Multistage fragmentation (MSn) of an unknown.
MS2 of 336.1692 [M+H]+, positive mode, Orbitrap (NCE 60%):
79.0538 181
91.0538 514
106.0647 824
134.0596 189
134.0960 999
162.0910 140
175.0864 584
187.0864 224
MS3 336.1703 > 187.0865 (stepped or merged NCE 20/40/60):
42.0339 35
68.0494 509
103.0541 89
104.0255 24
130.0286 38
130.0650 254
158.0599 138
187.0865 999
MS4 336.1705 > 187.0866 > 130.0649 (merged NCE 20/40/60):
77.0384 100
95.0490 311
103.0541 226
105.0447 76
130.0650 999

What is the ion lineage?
C20H22N3O2+ -(C9H11NO)-> C11H11N2O+ -(C2H3NO)-> C9H8N+
State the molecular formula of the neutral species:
C20H21N3O2
What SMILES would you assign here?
CCc1nc(OCC(=O)N(CC)c2ccccc2)c2ccccc2n1
